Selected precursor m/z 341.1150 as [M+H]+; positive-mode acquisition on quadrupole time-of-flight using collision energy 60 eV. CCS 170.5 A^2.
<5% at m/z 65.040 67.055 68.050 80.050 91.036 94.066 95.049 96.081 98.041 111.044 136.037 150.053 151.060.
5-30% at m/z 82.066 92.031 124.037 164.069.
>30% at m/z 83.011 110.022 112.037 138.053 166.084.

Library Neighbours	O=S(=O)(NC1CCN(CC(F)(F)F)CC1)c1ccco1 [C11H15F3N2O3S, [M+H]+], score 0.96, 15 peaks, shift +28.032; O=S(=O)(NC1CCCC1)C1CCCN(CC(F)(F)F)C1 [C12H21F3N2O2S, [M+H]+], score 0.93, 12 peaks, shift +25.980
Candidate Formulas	C10H20F4N2O4S (-0.8 ppm), C12H22Cl2N4O3 (+2.4 ppm), C13H19F3N2O3S (+2.6 ppm); 87 CHNOPSFCl formulas within 10 ppm
Formula	C13H19F3N2O3S
Fragments	166.084 C7H11F3N+; 138.053 C5H7F3N+; 124.037 C4H5F3N+; 112.037 C3H5F3N+; 110.022 C3H3F3N+; 92.031 C3H4F2N+; 83.011 C2H2F3+; 82.066 C5H8N+
Smiles	Cc1cc(S(=O)(=O)NC2CCN(CC(F)(F)F)CC2)c(C)o1
